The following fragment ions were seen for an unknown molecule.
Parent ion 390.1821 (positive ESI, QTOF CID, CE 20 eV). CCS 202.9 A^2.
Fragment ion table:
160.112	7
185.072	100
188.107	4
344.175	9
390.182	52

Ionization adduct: [M+H]+. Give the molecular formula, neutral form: C23H23N3O3. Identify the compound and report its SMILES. Cc1ccnn1-c1ccc(C(=O)N2CCC(C(=O)O)(c3ccccc3)CC2)cc1.
